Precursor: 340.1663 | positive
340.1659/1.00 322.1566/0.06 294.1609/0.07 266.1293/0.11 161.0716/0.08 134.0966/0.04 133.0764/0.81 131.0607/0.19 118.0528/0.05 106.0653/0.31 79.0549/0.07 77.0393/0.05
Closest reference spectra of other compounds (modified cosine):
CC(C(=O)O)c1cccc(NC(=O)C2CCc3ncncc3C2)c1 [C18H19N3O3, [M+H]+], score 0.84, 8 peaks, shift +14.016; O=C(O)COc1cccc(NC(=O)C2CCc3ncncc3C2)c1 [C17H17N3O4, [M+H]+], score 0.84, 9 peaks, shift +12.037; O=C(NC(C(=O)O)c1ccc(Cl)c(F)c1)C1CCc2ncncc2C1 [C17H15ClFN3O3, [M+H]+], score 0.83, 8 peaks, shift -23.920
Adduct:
[M+H]+
Formulas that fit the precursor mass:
C12H27ClN5O2P (-0.2 ppm), C19H21N3O3 (+2.2 ppm), C15H27ClFNO4 (-6.6 ppm), C9H22ClF4N7 (+8.5 ppm), C17H20F3N3O (+9.4 ppm); 44 CHNOPSFCl formulas within 10 ppm
Neutral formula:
C19H21N3O3
Which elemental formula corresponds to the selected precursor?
C19H22N3O3+
Which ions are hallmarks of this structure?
77.0393 = phenyl
Number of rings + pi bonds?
11
Compound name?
2-methyl-3-[4-(5,6,7,8-tetrahydroquinazoline-6-amido)phenyl]propanoic acid
Propose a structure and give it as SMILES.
CC(Cc1ccc(NC(=O)C2CCc3ncncc3C2)cc1)C(=O)O
Which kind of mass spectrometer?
Bruker timsTOF Pro 2
Energy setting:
stepped 20/40/60 eV
Collision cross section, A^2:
171.9
